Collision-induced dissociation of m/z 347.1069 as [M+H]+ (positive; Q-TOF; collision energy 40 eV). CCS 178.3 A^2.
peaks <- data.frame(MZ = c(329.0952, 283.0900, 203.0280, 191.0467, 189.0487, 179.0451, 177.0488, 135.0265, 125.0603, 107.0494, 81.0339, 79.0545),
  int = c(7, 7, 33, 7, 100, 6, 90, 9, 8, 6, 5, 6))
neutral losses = H2O (water) to 329.0952
formula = C17H18N2O4S
rdbe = 10
groups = carboxylic acid; amide; benzene ring; thiazole
smiles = O=C(O)CCC1CC(C(=O)Nc2nc(-c3ccccc3)cs2)CO1
